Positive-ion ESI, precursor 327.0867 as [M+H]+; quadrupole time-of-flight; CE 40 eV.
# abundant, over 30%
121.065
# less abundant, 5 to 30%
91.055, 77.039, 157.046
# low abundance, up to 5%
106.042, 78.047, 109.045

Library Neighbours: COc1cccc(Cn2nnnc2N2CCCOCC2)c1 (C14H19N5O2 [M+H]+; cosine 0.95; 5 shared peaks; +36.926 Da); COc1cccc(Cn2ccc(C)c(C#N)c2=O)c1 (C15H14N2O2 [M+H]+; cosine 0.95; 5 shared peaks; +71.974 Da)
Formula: C16H16F2O3S
Smiles: COc1cccc(CS(=O)Cc2cccc(OC(F)F)c2)c1
